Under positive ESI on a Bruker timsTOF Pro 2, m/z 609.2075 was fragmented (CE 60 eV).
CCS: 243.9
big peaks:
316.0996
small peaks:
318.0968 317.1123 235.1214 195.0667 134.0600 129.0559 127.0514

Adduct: [2M+Na]+
Formula: C15H19NO3S
Precursor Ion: C30H38N2NaO6S2+
Rdbe: 7
Smiles: c1ccc2c(S(=O)(=O)NC(C)C(C)CO)cccc2c1
